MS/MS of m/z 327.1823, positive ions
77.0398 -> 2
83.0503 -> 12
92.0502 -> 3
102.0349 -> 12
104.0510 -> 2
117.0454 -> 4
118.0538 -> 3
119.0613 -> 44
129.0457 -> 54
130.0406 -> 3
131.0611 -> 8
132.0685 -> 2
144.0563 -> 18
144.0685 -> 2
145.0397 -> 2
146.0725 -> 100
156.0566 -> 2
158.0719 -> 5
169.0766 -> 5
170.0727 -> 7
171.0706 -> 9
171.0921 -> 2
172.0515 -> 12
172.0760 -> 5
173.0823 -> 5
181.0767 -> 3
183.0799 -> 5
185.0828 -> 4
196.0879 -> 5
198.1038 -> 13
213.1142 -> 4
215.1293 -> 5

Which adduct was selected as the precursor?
[M+H]+
Deduce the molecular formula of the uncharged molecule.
C18H22N4O2
Assign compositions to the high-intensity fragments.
198.1038 C12H12N3+, 146.0725 C8H8N3+, 144.0563 C8H6N3+, 129.0457 C8H5N2+, 83.0503 C5H7O+
RDB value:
10
Annotated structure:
CC1CC(C(=O)Nc2nc3ccccc3nc2N2CCCC2)CO1
Instrument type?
Bruker timsTOF Pro 2
Collision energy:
60 eV
CCS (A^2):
180.0
